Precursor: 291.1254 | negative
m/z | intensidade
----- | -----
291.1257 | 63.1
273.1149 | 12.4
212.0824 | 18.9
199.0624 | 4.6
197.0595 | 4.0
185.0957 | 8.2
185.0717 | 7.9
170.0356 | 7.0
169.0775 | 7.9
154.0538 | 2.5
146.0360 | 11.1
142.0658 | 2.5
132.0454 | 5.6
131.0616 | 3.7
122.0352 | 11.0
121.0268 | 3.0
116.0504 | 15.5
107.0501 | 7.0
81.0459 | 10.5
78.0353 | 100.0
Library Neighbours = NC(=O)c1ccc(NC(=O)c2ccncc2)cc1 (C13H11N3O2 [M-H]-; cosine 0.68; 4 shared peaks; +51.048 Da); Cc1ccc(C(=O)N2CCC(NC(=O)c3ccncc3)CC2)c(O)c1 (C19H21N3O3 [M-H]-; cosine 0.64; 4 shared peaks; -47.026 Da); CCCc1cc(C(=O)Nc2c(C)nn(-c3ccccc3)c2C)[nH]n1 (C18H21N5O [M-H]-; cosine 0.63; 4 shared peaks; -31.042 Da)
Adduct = [M-H]-
Formula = C17H16N4O
Rdbe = 12
Smiles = Cc1cc(NC(=O)c2cccnc2)n(-c2ccccc2C)n1
Instrument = Bruker timsTOF Pro 2
Collision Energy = 40 eV
Ccs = 171.5
